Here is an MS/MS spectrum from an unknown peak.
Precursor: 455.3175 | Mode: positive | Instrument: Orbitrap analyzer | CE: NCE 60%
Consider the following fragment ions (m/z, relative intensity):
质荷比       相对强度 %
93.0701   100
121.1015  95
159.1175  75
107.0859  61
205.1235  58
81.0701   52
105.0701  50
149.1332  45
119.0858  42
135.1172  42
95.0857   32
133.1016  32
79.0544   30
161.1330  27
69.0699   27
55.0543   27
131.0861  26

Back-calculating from [M+H]+, 455.3175 - 1.0073 yields a neutral mass of 454.3102 Da.
The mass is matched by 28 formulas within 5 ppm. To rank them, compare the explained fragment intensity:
C26H43FO5 +1.7 ppm, 100%
C22H42N6O2S +2.7 ppm, 100%
C26H46O4S -3.2 ppm, 100%
C24H40F2N4O2 -3.8 ppm, 100%
C29H42O4 +4.2 ppm, 100%
Rather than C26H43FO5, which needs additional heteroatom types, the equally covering C29H42O4 is selected (+4.2 ppm, RDBE 9).
Here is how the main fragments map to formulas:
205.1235 C13H17O2+, loss of C16H26O2
159.1175 C12H15+, loss of C17H28O4
121.1015 C9H13+, loss of C20H30O4
107.0859 C8H11+, loss of C21H32O4
93.0701 C7H9+, loss of C22H34O4
The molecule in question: Antcin A (C29H42O4), SMILES C=C(CCC(C)C1CCC2C3=C(C(=O)CC21C)C1(C)CCC(=O)C(C)C1CC3)C(C)C(=O)O.
Structural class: Steroids and steroid derivatives
